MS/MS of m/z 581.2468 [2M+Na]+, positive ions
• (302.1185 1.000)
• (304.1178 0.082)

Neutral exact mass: 279.1293. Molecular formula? C15H21NO2S. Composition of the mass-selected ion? C30H42N2NaO4S2+. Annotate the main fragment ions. 302.1185 C15H21NNaO2S+. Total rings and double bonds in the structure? 6. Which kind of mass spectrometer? Bruker timsTOF Pro 2. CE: 40 eV. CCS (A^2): 236.7.
